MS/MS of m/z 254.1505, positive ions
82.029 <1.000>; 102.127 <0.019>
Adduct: [M+H]+
Neutral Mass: 253.1426
Formula: C12H19N3O3
Fragments: 82.029 C4H4NO+
Groups: amide, pyrimidine
Name: 2-(2,4-dioxo-1,2,3,4-tetrahydropyrimidin-1-yl)-N,N-dipropylacetamide
Smiles: CCCN(CCC)C(=O)Cn1ccc(=O)[nH]c1=O
Instrument: Bruker timsTOF Pro 2
Collision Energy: 60 eV
Ccs: 158.2
